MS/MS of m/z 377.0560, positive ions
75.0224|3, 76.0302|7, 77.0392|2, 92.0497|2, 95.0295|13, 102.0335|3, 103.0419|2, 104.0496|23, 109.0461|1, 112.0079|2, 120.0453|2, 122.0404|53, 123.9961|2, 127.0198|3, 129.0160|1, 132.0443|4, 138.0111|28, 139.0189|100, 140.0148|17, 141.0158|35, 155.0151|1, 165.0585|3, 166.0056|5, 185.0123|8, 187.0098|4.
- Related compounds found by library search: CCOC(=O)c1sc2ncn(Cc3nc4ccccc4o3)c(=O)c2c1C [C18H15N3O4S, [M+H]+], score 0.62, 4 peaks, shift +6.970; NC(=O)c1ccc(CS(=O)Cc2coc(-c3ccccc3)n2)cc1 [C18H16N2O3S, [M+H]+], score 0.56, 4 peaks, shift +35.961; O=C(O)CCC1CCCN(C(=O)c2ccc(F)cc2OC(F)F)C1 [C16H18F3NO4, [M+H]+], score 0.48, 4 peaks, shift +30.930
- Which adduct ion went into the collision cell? [M+H]+
- Candidate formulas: C15H10ClFN6O3 (+0.1 ppm), C16H16F3O3PS (-6.0 ppm), C17H13ClN2O6 (+6.7 ppm), C11H16Cl2F2N4O4 (-7.8 ppm); 193 CHNOPSFCl formulas within 10 ppm
- What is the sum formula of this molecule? C15H10ClFN6O3
- Fragment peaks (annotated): 166.0056 C8H5ClNO+; 132.0443 C8H6NO+; 95.0295 C6H4F+
- Anyone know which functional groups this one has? amide; nitro; benzene ring; aryl fluoride; aryl chloride
- Annotated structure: c1(-c2ccc(F)cc2)nnn(CC(=O)Nc2ccc([N+](=O)[O-])cc2Cl)n1
- Instrument: Bruker timsTOF Pro 2
- Energy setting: 60 eV
- Collision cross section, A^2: 193.6
